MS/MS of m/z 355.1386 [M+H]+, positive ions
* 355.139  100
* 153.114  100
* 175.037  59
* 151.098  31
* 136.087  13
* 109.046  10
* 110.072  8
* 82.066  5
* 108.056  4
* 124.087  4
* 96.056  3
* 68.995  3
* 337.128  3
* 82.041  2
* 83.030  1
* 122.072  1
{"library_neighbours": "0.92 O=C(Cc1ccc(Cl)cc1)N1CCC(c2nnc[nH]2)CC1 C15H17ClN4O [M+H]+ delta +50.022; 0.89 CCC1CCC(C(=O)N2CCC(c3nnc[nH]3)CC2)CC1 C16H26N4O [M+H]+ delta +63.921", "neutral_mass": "354.1304", "formula": "C16H17F3N4O2", "fragments": "175.037 C8H6F3O+, 153.114 C7H13N4+, 151.098 C7H11N4+, 136.087 C7H10N3+, 124.087 C6H10N3+, 82.066 C5H8N+", "smiles": "O=C(Cc1ccc(OC(F)(F)F)cc1)N1CCC(c2nnc[nH]2)CC1", "instrument": "Bruker timsTOF Pro 2", "collision_energy": "stepped 20/40/60 eV", "ccs": "181.5"}
